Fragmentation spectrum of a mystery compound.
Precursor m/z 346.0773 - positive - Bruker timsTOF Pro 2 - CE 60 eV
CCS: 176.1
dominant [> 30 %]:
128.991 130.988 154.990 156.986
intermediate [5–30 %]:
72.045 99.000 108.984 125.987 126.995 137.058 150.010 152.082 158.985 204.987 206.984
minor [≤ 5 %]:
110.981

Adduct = [M+H]+
Precursor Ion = C14H15ClF2N3O3+
Fragments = 204.987 C8H4ClF2O2+; 154.990 C7H4ClO2+; 152.082 C7H10N3O+; 128.991 C6H3ClF+; 126.995 C6H4ClO+; 108.984 C6H2Cl+; 99.000 C5H4Cl+
Formula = C14H14ClF2N3O3
Groups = amide, methoxy, benzene ring, pyrazole, aryl chloride
Smiles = COc1c(NC(=O)c2cc(Cl)ccc2OC(F)F)c(C)nn1C
